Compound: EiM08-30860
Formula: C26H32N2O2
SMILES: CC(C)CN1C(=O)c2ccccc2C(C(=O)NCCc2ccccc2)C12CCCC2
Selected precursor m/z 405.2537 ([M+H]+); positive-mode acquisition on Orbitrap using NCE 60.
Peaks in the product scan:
strong (>30%): 84.0804 [C5H10N+] 140.1429 [C9H18N+]
medium (5-30%): 57.0696 [C4H9+]
weak (<5%): 67.0539 [C5H7+]
